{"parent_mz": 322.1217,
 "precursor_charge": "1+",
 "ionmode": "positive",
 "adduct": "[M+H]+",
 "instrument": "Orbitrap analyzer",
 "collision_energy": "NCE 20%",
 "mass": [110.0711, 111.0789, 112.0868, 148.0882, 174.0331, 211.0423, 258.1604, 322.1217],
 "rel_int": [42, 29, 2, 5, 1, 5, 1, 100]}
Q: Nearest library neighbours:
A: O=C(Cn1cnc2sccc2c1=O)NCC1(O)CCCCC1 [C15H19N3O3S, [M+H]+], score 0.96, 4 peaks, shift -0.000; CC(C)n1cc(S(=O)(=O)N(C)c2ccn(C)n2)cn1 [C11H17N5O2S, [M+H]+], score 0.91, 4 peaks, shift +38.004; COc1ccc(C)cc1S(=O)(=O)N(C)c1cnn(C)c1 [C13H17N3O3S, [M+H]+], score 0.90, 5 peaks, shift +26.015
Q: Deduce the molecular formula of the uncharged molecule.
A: C15H19N3O3S
Q: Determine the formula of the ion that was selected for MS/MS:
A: C15H20N3O3S+
Q: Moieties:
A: sulfonamide, benzene ring, pyrazole
Q: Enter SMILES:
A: CN(c1ccn(C)n1)S(=O)(=O)c1ccc2c(c1)CC(C)(C)O2
